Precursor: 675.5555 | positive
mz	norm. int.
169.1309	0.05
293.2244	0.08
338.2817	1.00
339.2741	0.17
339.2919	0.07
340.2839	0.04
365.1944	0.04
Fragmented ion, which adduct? [2M+H]+
Neutral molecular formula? C19H35N3O2
Q: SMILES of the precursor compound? CN(C)C1CCCC(NC(=O)N2CC(O)CC2C2CCCCC2)C1
Instrument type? Bruker timsTOF Pro 2
Collision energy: 20/40/60 eV combined
CCS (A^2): 254.7
